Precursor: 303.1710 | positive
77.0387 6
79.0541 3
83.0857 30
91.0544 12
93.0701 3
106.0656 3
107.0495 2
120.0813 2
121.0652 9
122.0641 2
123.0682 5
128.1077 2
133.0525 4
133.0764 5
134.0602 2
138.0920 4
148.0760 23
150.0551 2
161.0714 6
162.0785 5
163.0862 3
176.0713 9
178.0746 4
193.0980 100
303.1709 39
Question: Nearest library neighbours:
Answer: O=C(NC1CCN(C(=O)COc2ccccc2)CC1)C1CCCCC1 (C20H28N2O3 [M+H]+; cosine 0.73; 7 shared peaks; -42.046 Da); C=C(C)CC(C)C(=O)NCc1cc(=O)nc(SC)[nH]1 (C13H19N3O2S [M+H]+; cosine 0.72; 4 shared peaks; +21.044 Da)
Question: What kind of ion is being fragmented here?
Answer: [M+H]+
Question: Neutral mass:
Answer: 302.1630
Question: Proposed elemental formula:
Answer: C17H22N2O3
Question: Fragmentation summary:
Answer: 193.0980 C10H13N2O2+, 161.0714 C9H9N2O+, 148.0760 C9H10NO+, 123.0682 C7H9NO+, 121.0652 C8H9O+, 91.0544 C7H7+, 83.0857 C6H11+, 77.0387 C6H5+
Question: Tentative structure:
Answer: COc1cc(C)ccc1OCc1noc(C2CCCCC2)n1
Question: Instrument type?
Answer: Bruker timsTOF Pro 2
Question: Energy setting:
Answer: stepped 20/40/60 eV
Question: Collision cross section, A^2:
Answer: 177.4
